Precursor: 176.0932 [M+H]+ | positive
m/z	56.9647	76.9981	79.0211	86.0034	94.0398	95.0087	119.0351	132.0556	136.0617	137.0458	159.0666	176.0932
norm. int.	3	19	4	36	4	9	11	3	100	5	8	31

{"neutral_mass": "175.0858", "candidate_formulas": "C8H9N5 (+0.7 ppm)", "formula": "C8H9N5", "precursor_ion": "C8H10N5+", "fragments": "159.0666 C8H7N4+, 136.0617 C5H6N5+, 119.0351 C5H3N4+", "class": "Imidazopyrimidines / Purines and purine derivatives", "smiles": "CC=Cn1cnc2c(N)ncnc21", "name": "(Z)-9-Propenyladenine", "instrument": "Orbitrap ID-X", "collision_energy": "45% (normalized)"}
